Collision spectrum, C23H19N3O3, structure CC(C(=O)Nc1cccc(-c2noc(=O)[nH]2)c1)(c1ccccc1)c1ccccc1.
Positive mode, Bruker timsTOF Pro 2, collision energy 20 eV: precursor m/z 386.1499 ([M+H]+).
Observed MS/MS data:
181.102 [19] 209.098 [2] 230.057 [10] 264.114 [2] 280.109 [35] 308.104 [60] 386.151 [100]
